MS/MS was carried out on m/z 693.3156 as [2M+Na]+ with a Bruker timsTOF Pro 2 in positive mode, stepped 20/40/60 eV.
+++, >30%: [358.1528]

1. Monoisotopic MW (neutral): 335.1634
2. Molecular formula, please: C20H21N3O2
3. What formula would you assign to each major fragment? 358.1528 C20H21N3NaO2+
